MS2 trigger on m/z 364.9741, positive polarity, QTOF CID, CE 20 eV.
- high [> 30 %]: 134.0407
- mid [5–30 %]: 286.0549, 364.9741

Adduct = [M+H]+
Neutral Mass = 363.9659
Formula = C15H7BrF2N2O2
Fragments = 286.0549 C15H8F2N2O2+
Smiles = N#Cc1cc(F)ccc1Cn1c(=O)oc2cc(F)c(Br)cc21
